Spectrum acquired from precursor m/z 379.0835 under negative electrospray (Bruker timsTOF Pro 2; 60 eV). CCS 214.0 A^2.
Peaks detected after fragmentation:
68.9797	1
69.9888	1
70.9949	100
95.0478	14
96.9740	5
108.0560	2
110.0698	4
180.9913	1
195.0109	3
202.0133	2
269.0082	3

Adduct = [M-H]-
Formula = C17H15F3N4OS
Rdbe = 11
Smiles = Cc1cc(NC(=O)Cc2csc(-c3ccc(C(F)(F)F)cc3)n2)n(C)n1
